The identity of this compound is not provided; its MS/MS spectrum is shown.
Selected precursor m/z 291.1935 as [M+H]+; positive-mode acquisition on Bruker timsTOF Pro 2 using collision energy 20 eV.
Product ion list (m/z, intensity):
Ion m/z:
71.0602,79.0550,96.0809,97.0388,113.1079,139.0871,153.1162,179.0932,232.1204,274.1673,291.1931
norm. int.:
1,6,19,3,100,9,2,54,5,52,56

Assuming [M+H]+, subtracting the adduct gives 291.1935 - 1.0073 = 290.1862 Da for the neutral.
Q: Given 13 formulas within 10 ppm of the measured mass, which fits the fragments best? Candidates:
C11H23FN6O2 -1.5 ppm, 52%
C14H22N6O +2.5 ppm, 97%
C12H27N4O2P -3.2 ppm, 55%
C14H30N2S2 +4.1 ppm, 92%
Peak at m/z 139.0871: consistent with C7H11N2O+ from C14H22N6O, impossible for C14H30N2S2.
Fragment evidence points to C14H22N6O; deviation +2.5 ppm, 7 rings plus double bonds.
So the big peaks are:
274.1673 C14H20N5O+, loss of ammonia (H3N)
232.1204 C11H14N5O+, loss of C3H9N
179.0932 C8H11N4O+, loss of C6H12N2
139.0871 C7H11N2O+, loss of C7H12N4
113.1079 C6H13N2+, loss of C8H10N4O
96.0809 C6H10N+, loss of C8H13N5O
79.0550 C6H7+, loss of C8H16N6O
Fragment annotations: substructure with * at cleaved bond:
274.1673 *C12CCC1CN(C(=O)Nc1cc3n(n1)CCN(C)C3)C2
179.0932 *C(=O)Nc1cc2n(n1)CCN(C)C2
139.0871 *C(=O)N1CC2CCC2(N)C1
113.1079 *N1CC2CCC2(N)C1
Structure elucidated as CN1CCn2nc(NC(=O)N3CC4CCC4(N)C3)cc2C1; its formula is C14H22N6O.
